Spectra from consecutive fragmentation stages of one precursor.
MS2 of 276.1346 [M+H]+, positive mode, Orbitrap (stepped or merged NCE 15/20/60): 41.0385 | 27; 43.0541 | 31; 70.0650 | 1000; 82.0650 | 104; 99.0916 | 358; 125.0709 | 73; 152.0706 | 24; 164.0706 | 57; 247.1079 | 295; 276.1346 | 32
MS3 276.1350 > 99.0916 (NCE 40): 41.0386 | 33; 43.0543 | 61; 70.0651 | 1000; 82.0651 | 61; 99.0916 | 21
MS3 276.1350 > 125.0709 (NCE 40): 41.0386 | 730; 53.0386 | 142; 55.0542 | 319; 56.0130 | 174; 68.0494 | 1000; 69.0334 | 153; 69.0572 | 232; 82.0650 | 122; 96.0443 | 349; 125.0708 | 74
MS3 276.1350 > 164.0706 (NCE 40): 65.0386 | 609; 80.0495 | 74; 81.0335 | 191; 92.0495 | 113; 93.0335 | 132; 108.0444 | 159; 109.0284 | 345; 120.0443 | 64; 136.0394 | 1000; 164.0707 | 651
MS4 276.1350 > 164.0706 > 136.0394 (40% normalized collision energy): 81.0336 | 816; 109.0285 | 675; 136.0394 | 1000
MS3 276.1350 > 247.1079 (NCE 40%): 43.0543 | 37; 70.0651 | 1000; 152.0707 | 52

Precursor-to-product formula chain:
C14H18N3O3+ -(C9H7NO3)-> C5H11N2+
C14H18N3O3+ -(C8H9NO2)-> C6H9N2O+
C14H18N3O3+ -(C5H8N2O)-> C9H10NO2+ -(C2H4)-> C7H6NO2+
C14H18N3O3+ -(CH3N)-> C13H15N2O3+
Question: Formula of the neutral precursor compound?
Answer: C14H17N3O3
Question: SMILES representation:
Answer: O=C(Nc1cccc2c1OCCO2)NC1C2CNCC21
